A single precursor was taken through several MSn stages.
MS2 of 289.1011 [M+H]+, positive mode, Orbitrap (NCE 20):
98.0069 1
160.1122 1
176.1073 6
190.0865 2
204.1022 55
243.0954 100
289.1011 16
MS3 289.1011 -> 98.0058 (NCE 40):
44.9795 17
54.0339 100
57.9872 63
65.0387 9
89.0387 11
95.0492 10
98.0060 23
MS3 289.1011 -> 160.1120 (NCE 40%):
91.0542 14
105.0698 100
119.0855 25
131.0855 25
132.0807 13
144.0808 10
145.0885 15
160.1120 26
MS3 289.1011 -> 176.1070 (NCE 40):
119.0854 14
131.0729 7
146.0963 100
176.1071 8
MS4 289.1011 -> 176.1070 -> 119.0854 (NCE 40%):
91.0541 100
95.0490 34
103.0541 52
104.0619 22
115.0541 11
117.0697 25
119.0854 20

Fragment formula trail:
C15H17N2O2S+ -(C11H13NO2)-> C4H4NS+
C15H17N2O2S+ -(C4H3NO2S)-> C11H14N+
C15H17N2O2S+ -(C4H3NOS)-> C11H14NO+ -(C2H3NO)-> C9H11+
{"formula": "C15H16N2O2S", "smiles": "Cc1cccc2c1CCN(Cc1nccs1)C2C(=O)O"}
